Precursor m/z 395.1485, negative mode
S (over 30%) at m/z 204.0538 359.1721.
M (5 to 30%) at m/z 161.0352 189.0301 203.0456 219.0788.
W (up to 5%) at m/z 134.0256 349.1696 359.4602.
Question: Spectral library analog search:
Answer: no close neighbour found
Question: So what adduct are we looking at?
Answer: [M+Cl]-
Question: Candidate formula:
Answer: C18H24N4O4
Question: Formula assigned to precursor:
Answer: C18H24ClN4O4-
Question: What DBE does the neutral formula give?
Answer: 9
Question: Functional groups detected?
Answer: lactam; methoxy; tertiary amine; benzene ring; piperazine; pyrimidine
Question: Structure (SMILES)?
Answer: COc1cc2nc(CN3CCNC(=O)C3C(C)C)[nH]c(=O)c2cc1OC
Question: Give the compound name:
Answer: 6,7-dimethoxy-2-{[3-oxo-2-(propan-2-yl)piperazin-1-yl]methyl}-3,4-dihydroquinazolin-4-one
Question: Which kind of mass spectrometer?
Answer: Bruker timsTOF Pro 2
Question: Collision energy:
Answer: stepped 20/40/60 eV
Question: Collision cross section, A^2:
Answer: 266.4
